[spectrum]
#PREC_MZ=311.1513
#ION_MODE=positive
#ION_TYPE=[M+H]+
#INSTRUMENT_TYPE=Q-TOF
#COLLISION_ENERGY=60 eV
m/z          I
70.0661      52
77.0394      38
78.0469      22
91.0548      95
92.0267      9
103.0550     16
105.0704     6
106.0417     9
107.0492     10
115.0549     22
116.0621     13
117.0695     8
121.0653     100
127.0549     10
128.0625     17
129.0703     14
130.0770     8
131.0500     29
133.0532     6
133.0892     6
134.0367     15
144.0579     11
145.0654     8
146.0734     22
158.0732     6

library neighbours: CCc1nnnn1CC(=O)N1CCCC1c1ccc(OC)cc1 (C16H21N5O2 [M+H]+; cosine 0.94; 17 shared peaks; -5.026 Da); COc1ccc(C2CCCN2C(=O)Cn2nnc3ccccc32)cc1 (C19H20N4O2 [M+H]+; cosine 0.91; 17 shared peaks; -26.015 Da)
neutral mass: 310.1430
candidate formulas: C9H20ClFN8O (+2.5 ppm), C17H18N4O2 (+3.4 ppm), C9H23ClN8S (-4.7 ppm), C14H22ClF3N2 (+5.4 ppm), C22H18N2 (-9.6 ppm); 32 CHNOPSFCl formulas within 10 ppm
formula: C17H18N4O2
smiles: COc1cccc(C2CCCN2C(=O)Cn2ccnc2C#N)c1
